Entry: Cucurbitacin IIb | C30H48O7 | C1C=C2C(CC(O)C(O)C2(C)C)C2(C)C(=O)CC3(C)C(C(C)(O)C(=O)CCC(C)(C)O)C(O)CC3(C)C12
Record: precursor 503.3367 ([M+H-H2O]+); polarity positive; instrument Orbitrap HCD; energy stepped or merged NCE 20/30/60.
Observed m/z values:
69.070 <20>, 81.070 <10>, 95.085 <37>, 107.085 <16>, 113.096 <100>, 121.101 <11>, 123.080 <17>, 133.101 <11>, 141.091 <17>, 149.096 <13>, 159.117 <11>, 167.107 <21>, 335.222 <39>, 449.305 <24>, 467.315 <29>, 485.325 <34>
